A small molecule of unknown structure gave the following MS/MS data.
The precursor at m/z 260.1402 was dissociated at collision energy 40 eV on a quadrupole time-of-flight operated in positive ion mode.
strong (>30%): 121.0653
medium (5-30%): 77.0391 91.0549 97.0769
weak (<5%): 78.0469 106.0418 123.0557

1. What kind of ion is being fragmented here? [M+H]+
2. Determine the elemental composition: C14H17N3O2
3. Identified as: N-[(4-methoxyphenyl)methyl]-1,4-dimethyl-1H-pyrazole-5-carboxamide
4. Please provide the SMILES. COc1ccc(CNC(=O)c2c(C)cnn2C)cc1
